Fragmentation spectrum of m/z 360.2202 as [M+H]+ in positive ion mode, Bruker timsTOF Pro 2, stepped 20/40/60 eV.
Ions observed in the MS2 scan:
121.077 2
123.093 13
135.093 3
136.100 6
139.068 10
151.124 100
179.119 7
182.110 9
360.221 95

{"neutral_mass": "359.2121", "formula": "C19H26FN5O", "rdbe": "9", "groups": "amide, aniline nitrogen, pyridine, piperazine, pyrazole, aryl fluoride", "smiles": "CCc1nn(C)c(CC)c1CC(=O)N1CCN(c2ccc(F)cn2)CC1"}
